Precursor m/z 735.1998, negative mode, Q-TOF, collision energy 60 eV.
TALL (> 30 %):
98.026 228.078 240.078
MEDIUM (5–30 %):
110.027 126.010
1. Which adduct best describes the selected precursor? [2M-H]-
2. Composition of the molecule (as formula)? C19H17ClN4O2
3. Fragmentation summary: 240.078 C13H10N3O2-, 228.078 C12H10N3O2-, 126.010 C6H5ClN-, 98.026 C4H4NO2-
4. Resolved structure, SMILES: O=C(NCc1nc2ccccc2[nH]1)C1CC(=O)N(c2ccc(Cl)cc2)C1
